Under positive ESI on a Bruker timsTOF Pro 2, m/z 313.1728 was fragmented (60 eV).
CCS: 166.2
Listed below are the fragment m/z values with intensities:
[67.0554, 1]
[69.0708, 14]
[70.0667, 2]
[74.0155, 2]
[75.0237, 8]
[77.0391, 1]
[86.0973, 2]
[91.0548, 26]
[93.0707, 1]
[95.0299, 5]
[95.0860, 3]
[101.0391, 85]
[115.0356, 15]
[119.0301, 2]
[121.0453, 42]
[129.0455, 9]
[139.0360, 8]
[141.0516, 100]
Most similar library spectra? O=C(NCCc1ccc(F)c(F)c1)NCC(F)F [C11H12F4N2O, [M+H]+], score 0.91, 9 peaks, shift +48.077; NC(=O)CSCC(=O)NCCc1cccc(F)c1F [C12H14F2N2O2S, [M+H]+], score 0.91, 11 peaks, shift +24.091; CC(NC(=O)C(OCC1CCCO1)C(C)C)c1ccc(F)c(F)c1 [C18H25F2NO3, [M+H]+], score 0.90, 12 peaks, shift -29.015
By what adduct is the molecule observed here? [M+H]+
What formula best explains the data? C16H22F2N2O2
Structure, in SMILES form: CC1CC(NC(=O)NCCc2ccc(F)c(F)c2)CC(C)O1
